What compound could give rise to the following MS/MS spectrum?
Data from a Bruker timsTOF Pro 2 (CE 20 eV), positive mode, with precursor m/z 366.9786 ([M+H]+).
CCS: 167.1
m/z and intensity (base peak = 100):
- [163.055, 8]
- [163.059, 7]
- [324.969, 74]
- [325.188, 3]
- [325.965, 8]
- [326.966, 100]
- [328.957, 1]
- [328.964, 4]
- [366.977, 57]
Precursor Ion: C11H16BrN2O3S2+
Fragments: 324.969 C9H14BrN2O2S2+, 163.055 C5H11N2O2S+
Neutral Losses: C2H2O (ketene) to 324.969
Formula: C11H15BrN2O3S2
Rdbe: 5
Groups: amide, sulfonamide, thiophene, aryl bromide
Smiles: N1(C(C)=O)CCCN(S(=O)(=O)c2ccc(Br)s2)CC1
Name: 1-{4-[(5-bromothiophen-2-yl)sulfonyl]-1,4-diazepan-1-yl}ethan-1-one
